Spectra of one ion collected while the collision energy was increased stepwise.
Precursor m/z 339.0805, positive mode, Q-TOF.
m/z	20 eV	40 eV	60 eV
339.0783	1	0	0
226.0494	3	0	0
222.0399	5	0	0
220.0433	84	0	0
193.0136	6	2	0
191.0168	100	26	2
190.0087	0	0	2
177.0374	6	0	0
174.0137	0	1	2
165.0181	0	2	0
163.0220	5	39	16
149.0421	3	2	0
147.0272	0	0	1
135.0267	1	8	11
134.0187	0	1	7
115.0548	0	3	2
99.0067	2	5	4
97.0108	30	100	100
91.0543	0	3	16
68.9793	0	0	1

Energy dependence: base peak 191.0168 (C10H7O2S+) at low CE -> 97.0108 (C5H5S+) at high CE.
Adduct: [M+H]+
Formula: C18H14N2O3S
Smiles: N#Cc1cccc(OCc2ccoc2C(=O)NCc2ccsc2)c1
Name: 3-[(3-cyanophenoxy)methyl]-N-[(thiophen-3-yl)methyl]furan-2-carboxamide
